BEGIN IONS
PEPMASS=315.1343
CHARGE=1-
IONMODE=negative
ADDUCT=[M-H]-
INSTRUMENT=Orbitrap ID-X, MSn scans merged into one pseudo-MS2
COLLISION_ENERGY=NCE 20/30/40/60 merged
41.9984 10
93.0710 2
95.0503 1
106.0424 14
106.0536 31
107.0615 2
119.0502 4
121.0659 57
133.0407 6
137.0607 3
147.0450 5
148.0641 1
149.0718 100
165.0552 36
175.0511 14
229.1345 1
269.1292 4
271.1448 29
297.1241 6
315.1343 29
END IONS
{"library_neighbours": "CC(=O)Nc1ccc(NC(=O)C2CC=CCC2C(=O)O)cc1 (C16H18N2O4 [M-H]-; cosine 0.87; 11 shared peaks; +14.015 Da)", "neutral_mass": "316.1423", "formula": "C17H20N2O4", "fragments": "165.0552 C9H9O3-; 149.0718 C8H9N2O-; 121.0659 C8H9O-", "smiles": "CC(=O)Nc1ccc(NC(=O)C2CC(C)=CCC2C(=O)O)cc1"}
